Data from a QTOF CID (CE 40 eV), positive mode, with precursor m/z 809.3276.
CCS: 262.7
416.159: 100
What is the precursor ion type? [2M+Na]+. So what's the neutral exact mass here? 393.1689. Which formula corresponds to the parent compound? C22H23N3O4.
